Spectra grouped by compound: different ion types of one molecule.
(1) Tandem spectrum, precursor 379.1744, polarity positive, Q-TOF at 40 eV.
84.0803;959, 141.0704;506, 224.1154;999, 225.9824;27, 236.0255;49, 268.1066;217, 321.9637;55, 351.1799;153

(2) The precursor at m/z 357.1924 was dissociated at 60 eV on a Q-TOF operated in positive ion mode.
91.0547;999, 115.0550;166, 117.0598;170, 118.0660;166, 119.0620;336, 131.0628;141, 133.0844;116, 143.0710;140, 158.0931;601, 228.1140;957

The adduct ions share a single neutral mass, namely 356.1852 from 379.1744 as [M+Na]+; 356.1851 from 357.1924 as [M+H]+.
Q: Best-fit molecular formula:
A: C19H24N4O3
Q: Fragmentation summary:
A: from the [M+H]+ precursor, 228.1140 C13H14N3O+; 91.0547 C7H7+
Q: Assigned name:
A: (2R)-1-{5-methyl-1-[2-(propan-2-yl)phenyl]-1H-1,2,4-triazole-3-carbonyl}piperidine-2-carboxylic acid
Q: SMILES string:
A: Cc1nc(C(=O)N2CCCCC2C(=O)O)nn1-c1ccccc1C(C)C
